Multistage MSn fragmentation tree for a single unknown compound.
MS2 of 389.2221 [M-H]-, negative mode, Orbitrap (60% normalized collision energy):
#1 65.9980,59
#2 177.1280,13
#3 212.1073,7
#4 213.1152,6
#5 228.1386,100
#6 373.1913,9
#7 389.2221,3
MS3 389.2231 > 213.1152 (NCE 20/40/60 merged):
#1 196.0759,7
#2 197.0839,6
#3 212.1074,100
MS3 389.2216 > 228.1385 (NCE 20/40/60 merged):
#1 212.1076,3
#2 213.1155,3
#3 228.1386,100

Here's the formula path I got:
C25H29N2O2- -(C11H14NO)-> C14H15NO-
C25H29N2O2- -(C10H11NO)-> C15H18NO-
Question: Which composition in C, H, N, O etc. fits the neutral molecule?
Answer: C25H30N2O2
Question: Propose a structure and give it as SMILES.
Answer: CC(C)c1cc(C=C(C#N)C(=O)NCCCc2ccccc2)cc(C(C)C)c1O
